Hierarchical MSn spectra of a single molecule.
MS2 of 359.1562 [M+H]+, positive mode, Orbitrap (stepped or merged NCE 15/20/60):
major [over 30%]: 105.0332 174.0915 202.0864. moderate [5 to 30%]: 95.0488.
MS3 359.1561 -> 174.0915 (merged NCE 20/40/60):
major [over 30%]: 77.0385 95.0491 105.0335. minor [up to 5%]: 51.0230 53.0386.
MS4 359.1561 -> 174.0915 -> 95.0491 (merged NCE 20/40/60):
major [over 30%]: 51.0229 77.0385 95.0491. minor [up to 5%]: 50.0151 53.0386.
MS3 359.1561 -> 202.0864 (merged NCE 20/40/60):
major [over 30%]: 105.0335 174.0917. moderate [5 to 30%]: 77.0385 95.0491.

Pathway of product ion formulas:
C20H21F2N2O2+ -(C9H9F2NO)-> C11H12NO+ -(C5H5N)-> C6H7O+
C20H21F2N2O2+ -(C8H9F2N)-> C12H12NO2+
Formula	C20H20F2N2O2
Smiles	O=C(NCCc1c(F)cccc1F)C1CCCN1C(=O)c1ccccc1
Name	1-benzoyl-N-[2-(2,6-difluorophenyl)ethyl]pyrrolidine-2-carboxamide
